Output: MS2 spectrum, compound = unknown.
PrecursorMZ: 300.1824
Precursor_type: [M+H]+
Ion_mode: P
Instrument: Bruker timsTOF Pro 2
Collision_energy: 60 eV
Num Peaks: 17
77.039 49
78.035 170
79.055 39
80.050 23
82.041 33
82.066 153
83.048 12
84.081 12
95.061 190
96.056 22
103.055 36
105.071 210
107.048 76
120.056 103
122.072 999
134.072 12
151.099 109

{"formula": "C16H21N5O", "groups": "amide; tertiary amine; benzene ring; pyrrolidine", "smiles": "Cc1cccc(CNC(=O)CN2CCCC2c2nnc[nH]2)c1"}
